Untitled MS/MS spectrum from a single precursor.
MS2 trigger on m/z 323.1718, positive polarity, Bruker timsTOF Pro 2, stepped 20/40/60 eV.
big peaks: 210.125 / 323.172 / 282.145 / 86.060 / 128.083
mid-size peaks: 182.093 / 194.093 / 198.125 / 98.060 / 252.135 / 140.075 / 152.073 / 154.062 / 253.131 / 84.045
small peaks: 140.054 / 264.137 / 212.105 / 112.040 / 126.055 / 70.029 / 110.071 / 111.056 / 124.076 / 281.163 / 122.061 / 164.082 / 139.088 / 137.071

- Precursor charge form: [M+H]+
- Neutral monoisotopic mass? 322.1641
- Give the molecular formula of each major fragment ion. 252.135 C12H18N3O3+, 210.125 C10H16N3O2+, 198.125 C9H16N3O2+, 194.093 C9H12N3O2+, 182.093 C8H12N3O2+, 128.083 C5H10N3O+, 98.060 C5H8NO+, 86.060 C4H8NO+
- Molecular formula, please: C15H22N4O4
- SMILES: CC(=O)N1CC(C(=O)N2CCOC(c3noc(C(C)C)n3)C2)C1
